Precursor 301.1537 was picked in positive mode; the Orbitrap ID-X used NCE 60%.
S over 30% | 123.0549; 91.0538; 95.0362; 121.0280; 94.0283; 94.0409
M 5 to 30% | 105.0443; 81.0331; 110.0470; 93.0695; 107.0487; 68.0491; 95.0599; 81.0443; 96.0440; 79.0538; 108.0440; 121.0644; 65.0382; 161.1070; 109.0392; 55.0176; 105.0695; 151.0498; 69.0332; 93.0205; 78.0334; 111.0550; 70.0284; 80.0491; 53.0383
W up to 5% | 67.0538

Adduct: [M+H]+
Fragments: 123.0549 C6H7N2O+; 95.0362 C5H5NO+; 94.0409 C6H6O+; 94.0283 C5H4NO+; 91.0538 C7H7+
Formula: C17H20N2O3
Rdbe: 9
Groups: amide, benzene ring, furan
Smiles: CCCCc1ccc(OCC(=O)NN=Cc2ccco2)cc1
Name: 2-(4-butylphenoxy)-N'-(2-furylmethylene)acetohydrazide
